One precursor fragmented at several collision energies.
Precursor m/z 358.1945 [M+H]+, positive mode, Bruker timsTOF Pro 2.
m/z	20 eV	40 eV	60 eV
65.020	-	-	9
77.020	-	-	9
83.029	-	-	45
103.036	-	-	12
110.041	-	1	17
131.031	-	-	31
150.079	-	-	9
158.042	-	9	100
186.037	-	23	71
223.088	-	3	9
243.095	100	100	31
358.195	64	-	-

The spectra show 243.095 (C11H13F2N2O2+) as the strongest signal at low energy, with 158.042 (C7H6F2NO+) taking its place at high energy.
FRAGMENTS	243.095 C11H13F2N2O2+, 186.037 C8H6F2NO2+, 158.042 C7H6F2NO+
FORMULA	C17H25F2N3O3
SMILES	CC1CN(CCN(C)C(=O)c2ccnc(OCC(F)F)c2)CC(C)O1
